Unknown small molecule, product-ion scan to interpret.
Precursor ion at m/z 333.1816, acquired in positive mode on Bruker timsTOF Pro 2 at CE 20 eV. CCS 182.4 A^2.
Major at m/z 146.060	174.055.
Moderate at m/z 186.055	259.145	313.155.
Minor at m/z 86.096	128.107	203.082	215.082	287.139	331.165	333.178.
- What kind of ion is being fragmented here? [M+H]+
- Peak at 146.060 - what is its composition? C9H8NO+
- Proposed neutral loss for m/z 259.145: C3H6O2
- What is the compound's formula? C18H24N2O4
- Ring/double-bond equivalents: 8
- Report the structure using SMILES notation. CCOC(=O)C(C)(NC(=O)CN1Cc2ccccc2C1=O)C(C)C
